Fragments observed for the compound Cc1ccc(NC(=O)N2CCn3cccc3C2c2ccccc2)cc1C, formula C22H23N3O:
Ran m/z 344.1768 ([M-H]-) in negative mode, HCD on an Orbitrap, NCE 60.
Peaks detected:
large, above 30% of base peak at m/z 120.0816 [C8H10N-].
medium, 5-30% at m/z 66.0347 [C4H4N-] / 92.0503 [C6H6N-] / 119.0612 [C7H7N2-].
